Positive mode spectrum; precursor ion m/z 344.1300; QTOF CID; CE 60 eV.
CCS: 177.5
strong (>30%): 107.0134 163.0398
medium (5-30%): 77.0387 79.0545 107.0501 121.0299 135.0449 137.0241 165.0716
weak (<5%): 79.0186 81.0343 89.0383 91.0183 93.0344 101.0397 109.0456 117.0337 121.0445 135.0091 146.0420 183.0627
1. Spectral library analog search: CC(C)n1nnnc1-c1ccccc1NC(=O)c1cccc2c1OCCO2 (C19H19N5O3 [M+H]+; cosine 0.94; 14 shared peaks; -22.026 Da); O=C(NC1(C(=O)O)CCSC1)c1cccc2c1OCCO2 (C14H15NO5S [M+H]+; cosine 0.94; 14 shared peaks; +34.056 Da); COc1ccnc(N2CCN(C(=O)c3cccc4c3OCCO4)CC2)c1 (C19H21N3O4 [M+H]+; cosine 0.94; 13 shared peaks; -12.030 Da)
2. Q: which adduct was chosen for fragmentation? [M+H]+
3. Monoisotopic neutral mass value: 343.1220
4. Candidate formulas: C19H18FNO4 (+2.1 ppm), C10H23FN5O3PS (-4.7 ppm), C16H22FNO4S (-7.7 ppm); 67 CHNOPSFCl formulas within 10 ppm
5. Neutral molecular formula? C19H18FNO4
6. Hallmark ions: 109.0456 = fluorobenzyl, 77.0387 = phenyl
7. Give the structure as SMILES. O=C(c1cccc2c1OCCO2)N1CCOC(c2cccc(F)c2)C1
